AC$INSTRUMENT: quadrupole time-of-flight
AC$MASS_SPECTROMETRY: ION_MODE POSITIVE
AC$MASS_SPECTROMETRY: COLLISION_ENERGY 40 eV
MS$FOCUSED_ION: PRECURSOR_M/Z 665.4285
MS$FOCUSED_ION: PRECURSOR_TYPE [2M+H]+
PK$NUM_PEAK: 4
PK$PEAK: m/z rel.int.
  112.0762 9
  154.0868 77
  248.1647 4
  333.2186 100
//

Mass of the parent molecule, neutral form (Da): 332.2100. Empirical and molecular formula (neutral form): C19H28N2O3. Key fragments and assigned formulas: 333.2186 C19H29N2O3+; 248.1647 C15H22NO2+; 154.0868 C8H12NO2+; 112.0762 C6H10NO+. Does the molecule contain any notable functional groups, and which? amide; lactam; benzene ring. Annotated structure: CC(C)Oc1ccc(CCNC(=O)CC(C)N2CCCC2=O)cc1.
